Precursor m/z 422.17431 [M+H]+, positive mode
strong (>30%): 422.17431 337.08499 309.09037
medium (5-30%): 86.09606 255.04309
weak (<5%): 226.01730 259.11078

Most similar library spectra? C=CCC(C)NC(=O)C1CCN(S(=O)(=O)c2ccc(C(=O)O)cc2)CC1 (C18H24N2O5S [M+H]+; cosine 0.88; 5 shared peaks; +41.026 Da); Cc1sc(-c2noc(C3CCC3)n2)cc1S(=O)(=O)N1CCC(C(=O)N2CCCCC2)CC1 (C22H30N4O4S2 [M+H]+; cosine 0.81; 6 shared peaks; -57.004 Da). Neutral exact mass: 421.1671. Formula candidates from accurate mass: C20H27N3O5S (-0.3 ppm), C13H30ClFN5O5P (+3.1 ppm), C12H26ClF2N7O5 (+4.4 ppm), C11H26F2N7O6P (+4.8 ppm); 75 CHNOPSFCl formulas within 5 ppm. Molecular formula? C20H27N3O5S. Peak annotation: 337.08499 C15H17N2O5S+; 309.09037 C14H17N2O4S+; 86.09606 C5H12N+. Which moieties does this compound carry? amide; lactam; sulfonamide; benzene ring; piperidine. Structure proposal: CC1Oc2ccc(S(=O)(=O)N3CCC(C(=O)NC4CCCC4)CC3)cc2NC1=O. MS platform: Orbitrap ID-X. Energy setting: NCE 20%.
